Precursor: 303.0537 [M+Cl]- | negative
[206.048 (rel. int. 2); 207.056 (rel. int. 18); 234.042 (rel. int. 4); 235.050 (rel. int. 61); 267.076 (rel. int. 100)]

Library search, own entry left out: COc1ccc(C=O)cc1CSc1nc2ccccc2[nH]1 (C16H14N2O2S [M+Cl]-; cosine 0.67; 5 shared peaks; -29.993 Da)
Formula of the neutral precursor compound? C15H12N2O3
Major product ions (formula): 267.076 C15H11N2O3-; 235.050 C14H7N2O2-; 234.042 C14H6N2O2-; 207.056 C13H7N2O-
What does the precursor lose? ClH (hydrogen chloride) to 267.076
Name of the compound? methyl 1-oxo-4-(1H-pyrrol-2-yl)-2H-isoquinoline-3-carboxylate
SMILES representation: c1c[nH]c(-c2c(C(=O)OC)[nH]c(=O)c3ccccc23)c1
MS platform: Orbitrap ID-X
Collision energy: stepped or merged NCE 15/20/60
